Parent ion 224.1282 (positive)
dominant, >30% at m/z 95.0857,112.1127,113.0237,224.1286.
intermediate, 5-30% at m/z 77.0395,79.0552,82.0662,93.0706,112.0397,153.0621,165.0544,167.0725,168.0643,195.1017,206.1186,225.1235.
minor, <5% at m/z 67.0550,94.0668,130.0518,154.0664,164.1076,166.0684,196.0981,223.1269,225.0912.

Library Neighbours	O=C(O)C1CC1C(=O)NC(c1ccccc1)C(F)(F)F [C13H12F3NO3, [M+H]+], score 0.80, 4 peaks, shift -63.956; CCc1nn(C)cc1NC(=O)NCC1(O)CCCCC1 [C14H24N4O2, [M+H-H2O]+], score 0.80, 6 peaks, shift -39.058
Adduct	[M+H-CH3OH]+
Formula	C13H21NO4
Fragments	206.1186 C12H16NO2+, 113.0237 C5H5O3+, 112.1127 C7H14N+, 112.0397 C5H6NO2+, 95.0857 C7H11+
Neutral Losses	H2O (water) to 206.1186
Smiles	COC1(C)CC(NC(=O)C2CC2C(=O)O)C1(C)C
Instrument	Bruker timsTOF Pro 2
Collision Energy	stepped 20/40/60 eV
Ccs	148.6
